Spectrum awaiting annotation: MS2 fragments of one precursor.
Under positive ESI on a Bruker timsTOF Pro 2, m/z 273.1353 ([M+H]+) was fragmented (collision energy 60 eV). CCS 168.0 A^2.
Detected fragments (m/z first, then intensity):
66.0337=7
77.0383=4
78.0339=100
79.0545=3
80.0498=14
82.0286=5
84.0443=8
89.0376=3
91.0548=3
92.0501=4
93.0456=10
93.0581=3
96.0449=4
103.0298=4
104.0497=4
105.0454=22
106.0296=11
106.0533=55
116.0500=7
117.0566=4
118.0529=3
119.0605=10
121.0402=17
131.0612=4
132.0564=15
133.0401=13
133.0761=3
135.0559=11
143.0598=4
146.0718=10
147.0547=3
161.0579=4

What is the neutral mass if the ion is [M+H]+? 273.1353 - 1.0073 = 272.1280 Da.
20 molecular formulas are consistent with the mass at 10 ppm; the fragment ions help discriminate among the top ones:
C14H16N4O2 +2.6 ppm, 100%
C12H21N2O3P -3.5 ppm, 90%
C9H17ClN8 +5.7 ppm, 85%
Taking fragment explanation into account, C14H16N4O2 ranks highest (+2.6 ppm; RDBE 9).
How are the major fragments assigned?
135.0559 C7H7N2O+, loss of C7H10N2O
133.0401 C7H5N2O+, loss of C7H12N2O
132.0564 C7H6N3+, loss of C7H11NO2
121.0402 C6H5N2O+, loss of C8H12N2O
106.0533 C6H6N2+, loss of C8H11N2O2
106.0296 C6H4NO+, loss of C8H13N3O
105.0454 C6H5N2+, loss of C8H12N2O2
80.0498 C5H6N+, loss of C9H11N3O2
78.0339 C5H4N+, loss of C9H13N3O2
Compound: 6-{[(5-methyl-1,2-oxazol-3-yl)methyl]amino}-N-(prop-2-en-1-yl)pyridine-3-carboxamide. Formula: C14H16N4O2. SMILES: C=CCNC(=O)c1ccc(NCc2cc(C)on2)nc1.
